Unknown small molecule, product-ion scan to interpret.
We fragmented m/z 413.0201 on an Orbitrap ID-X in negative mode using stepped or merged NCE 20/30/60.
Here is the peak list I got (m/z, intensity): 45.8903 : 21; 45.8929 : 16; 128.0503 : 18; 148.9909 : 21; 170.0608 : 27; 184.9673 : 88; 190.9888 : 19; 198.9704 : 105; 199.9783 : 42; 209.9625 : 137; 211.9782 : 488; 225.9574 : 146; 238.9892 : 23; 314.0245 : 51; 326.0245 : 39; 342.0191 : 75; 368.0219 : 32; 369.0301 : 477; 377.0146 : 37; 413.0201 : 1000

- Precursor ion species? [M-H]-
- MONOISOTOPIC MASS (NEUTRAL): 414.0286
- Which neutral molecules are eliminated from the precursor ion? CO2 (carbon dioxide) to 369.0301
- Composition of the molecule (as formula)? C19H12Cl2N4O3
- From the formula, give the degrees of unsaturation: 15
- Can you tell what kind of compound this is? Organoheterocyclic compounds > Benzofurans > Benzofuranones
- What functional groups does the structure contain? lactone; benzene ring; imidazole; pyrazole; aryl chloride
- Annotated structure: Cc1[nH]n(-c2nc3c(Cl)c(Cl)ccc3[nH]2)c(=O)c1C1OC(=O)c2ccccc21
